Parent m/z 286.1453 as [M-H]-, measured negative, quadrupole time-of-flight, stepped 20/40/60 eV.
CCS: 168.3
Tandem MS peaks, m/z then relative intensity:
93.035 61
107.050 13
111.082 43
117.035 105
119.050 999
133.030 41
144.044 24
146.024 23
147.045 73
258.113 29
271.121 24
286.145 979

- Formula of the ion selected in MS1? C17H20NO3-
- Major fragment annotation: 147.045 C9H7O2-, 119.050 C8H7O-, 117.035 C8H5O-
- Top-ranked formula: C17H21NO3
- What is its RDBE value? 8
- What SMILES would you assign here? O=C(NCC1(C2(O)CCC2)CC1)C1COc2ccccc21
